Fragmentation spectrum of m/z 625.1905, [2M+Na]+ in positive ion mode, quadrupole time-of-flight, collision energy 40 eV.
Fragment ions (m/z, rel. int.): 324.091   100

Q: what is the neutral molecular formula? C13H20ClN3OS
Which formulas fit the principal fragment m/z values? 324.091 C13H20ClN3NaOS+
